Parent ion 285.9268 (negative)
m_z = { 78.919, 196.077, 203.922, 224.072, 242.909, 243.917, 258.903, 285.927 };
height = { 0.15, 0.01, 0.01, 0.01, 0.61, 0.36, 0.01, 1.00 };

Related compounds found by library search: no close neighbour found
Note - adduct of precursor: [M-H]-
What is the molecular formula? C10H7BrClNO2
Compound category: Indoles
In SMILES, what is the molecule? c1(OC(C)=O)c[nH]c2ccc(Br)c(Cl)c12
Instrument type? Orbitrap ID-X
Which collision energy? NCE 20
